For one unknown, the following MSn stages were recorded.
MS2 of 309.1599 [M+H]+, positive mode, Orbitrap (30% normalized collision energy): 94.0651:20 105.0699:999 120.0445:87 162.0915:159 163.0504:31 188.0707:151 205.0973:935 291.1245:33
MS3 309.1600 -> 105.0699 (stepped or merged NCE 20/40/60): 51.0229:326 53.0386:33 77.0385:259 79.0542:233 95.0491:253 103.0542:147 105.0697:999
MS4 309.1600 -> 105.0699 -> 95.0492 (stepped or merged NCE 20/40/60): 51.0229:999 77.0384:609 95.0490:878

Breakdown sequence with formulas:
C19H21N2O2+ -(C11H12N2O2)-> C8H9+
1. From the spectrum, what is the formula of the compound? C19H20N2O2
2. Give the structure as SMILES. CC(NC(=O)c1ccc(NC(=O)C2CC2)cc1)c1ccccc1
